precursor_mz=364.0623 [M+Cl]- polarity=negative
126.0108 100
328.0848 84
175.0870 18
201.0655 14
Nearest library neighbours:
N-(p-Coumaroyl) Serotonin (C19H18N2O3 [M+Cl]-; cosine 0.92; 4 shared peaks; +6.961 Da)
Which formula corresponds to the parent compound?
C17H16ClN3O2
Suggested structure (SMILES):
c1(NC(=O)Nc2ccc(Cl)cc2)ccc(N2CCCC2=O)cc1
Instrument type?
Orbitrap ID-X
CE:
NCE 20
